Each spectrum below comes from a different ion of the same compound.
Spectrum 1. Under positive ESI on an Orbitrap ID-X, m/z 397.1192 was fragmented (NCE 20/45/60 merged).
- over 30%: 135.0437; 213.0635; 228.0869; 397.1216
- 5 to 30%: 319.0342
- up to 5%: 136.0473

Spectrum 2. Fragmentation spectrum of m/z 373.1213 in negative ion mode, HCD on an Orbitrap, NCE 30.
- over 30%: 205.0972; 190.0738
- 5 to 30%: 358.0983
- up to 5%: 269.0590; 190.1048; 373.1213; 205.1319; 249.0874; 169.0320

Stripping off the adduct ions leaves 374.1300 from 397.1192 as [M+Na]+; 374.1286 from 373.1213 as [M-H]-.
{"formula": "C19H22N2O4S", "fragments": "from the [M+Na]+ precursor, 228.0869 C11H13N2NaO2+, 213.0635 C10H10N2NaO2+", "smiles": "COc1ccc(NS(=O)(=O)CCc2ccccc2)cc1N1CCCC1=O"}
